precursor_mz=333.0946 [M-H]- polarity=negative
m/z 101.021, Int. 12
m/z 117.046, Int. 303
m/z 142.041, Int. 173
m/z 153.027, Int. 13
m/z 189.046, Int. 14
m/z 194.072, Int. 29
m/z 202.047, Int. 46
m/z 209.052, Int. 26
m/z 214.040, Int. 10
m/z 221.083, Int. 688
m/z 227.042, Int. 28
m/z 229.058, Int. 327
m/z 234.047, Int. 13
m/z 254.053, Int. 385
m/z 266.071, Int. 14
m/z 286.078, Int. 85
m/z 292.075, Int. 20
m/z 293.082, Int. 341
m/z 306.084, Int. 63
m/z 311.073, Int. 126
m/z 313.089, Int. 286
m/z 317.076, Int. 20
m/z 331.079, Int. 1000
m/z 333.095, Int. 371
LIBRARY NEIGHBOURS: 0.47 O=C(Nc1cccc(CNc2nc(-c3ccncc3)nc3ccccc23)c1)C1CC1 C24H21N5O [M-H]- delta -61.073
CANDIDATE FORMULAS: C16H18F4OS (+1.3 ppm), C11H16F2N6O2S (-1.4 ppm), C19H12F2N4 (-3.4 ppm), C13H20ClFN4OS (-3.5 ppm), C12H17F2N4O3P (+3.7 ppm); 42 CHNOPSFCl formulas within 5 ppm
FORMULA: C19H12F2N4
CLASS: Organoheterocyclic compounds > Diazines > Pyrimidines and pyrimidine derivatives
SMILES: Fc1ccc(Nc2nc(-c3ccncc3)nc3ccccc23)cc1F
INSTRUMENT: Orbitrap ID-X
COLLISION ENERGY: NCE 60%
